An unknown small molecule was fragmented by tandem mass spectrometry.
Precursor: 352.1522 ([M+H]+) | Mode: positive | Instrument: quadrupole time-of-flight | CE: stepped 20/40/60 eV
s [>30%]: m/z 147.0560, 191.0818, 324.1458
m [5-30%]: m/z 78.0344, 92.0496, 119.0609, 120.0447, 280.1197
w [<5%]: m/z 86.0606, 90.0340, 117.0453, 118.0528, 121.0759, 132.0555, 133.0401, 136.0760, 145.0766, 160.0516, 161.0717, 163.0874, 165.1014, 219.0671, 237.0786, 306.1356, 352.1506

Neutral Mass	351.1444
Precursor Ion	C17H18N7O2+
Fragments	191.0818 C10H11N2O2+; 147.0560 C8H7N2O+; 120.0447 C7H6NO+; 119.0609 C7H7N2+; 78.0344 C5H4N+
Formula	C17H17N7O2
Rdbe	13
Groups	amide, aniline nitrogen, benzene ring, pyridine, morpholine
Smiles	n1cc(C(=O)Nc2cccc(-n3cnnn3)c2)ccc1N1CCOCC1
